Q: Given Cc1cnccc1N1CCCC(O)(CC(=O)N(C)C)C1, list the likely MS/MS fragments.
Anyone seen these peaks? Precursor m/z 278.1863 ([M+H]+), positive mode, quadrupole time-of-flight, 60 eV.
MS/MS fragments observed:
[72.0442,13] C3H6NO+
[92.0500,10] C6H6N+
[93.0576,52] C6H7N+
[94.0655,54] C6H8N+
[107.0607,13] C6H7N2+
[108.0679,15] C6H8N2+
[108.0808,12] C7H10N+
[109.0767,27] C6H9N2+
[118.0655,11] C8H8N+
[119.0608,49] C7H7N2+
[120.0811,10] C8H10N+
[121.0765,100] C7H9N2+
[122.0840,31] C7H10N2+
[133.0764,36] C8H9N2+
[135.0922,94] C8H11N2+
[147.0921,12] C9H11N2+
[149.1074,9] C9H13N2+
[163.0869,21] C9H11N2O+
[163.1230,8] C10H15N2+
[191.1183,85] C11H15N2O+
Ion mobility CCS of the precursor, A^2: 165.3
